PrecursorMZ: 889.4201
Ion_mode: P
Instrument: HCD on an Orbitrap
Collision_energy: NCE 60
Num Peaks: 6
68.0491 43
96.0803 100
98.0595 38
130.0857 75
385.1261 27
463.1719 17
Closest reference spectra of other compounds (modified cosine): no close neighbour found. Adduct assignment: [M+H]+. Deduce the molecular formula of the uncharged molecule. C49H54F2N8O6. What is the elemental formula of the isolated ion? C49H55F2N8O6+. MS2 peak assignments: 130.0857 C6H12NO2+. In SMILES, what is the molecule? COC(=O)NC(C(=O)N1CC2(CC2)CC1c1ncc(-c2ccc3c(c2)C(F)(F)c2cc(-c4ccc5nc(C6C7CCC(C7)N6C(=O)C(NC(=O)OC)C(C)C)[nH]c5c4)ccc2-3)[nH]1)C(C)C. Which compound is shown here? Ledipasvir.
